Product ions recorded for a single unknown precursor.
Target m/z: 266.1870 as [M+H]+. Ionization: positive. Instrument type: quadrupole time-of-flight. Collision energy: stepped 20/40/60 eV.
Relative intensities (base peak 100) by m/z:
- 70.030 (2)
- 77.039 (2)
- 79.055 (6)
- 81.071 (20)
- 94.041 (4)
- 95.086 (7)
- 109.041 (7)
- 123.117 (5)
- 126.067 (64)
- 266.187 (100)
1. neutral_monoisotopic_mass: 265.1790
2. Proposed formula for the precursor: C14H24N3O2+
3. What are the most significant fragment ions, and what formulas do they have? 126.067 C5H8N3O+; 109.041 C5H5N2O+; 95.086 C7H11+; 81.071 C6H9+; 79.055 C6H7+
4. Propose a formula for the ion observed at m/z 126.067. C5H8N3O+
5. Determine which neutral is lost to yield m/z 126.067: C9H16O
6. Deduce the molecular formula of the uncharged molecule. C14H23N3O2
7. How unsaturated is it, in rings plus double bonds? 5
8. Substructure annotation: alcohol, methoxy, aniline nitrogen, pyrimidine
9. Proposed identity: 3-cyclohexyl-3-[(4-methoxypyrimidin-2-yl)amino]propan-1-ol
10. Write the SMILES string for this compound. O(C)c1ccnc(NC(CCO)C2CCCCC2)n1
